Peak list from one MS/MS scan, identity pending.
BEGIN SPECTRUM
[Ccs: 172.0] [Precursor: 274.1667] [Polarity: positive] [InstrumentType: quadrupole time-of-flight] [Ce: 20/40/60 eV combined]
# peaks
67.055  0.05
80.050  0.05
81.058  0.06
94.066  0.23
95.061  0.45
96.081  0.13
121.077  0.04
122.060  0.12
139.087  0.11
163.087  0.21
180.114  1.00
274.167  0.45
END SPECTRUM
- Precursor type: [M+H]+
- Formula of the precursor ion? C14H20N5O+
- What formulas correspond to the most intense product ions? 180.114 C9H14N3O+; 163.087 C9H11N2O+; 95.061 C5H7N2+
- What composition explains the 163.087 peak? C9H11N2O+
- Which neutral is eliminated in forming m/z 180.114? C5H6N2
- Formula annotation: C14H19N5O
- Calculate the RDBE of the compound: 8
- What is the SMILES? c1(C(=O)NC(C)c2cn[nH]c2)cnc(C)nc1C(C)C
